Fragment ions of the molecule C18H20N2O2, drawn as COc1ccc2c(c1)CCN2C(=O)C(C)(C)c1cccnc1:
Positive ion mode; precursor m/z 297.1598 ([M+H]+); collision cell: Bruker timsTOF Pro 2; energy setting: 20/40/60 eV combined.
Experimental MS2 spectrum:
# SMALL (<5%)
93.0582 [C6H7N+] 79.0430 [C5H5N+] 134.0613 [C8H8NO+] 149.0852 [C9H11NO+]
# MEDIUM (5-30%)
122.0967 [C8H12N+]
# LARGE (>30%)
297.1607 [C18H21N2O2+] 120.0817 [C8H10N+] 121.0892 [C8H11N+] 106.0659 [C7H8N+]
CCS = 177.4
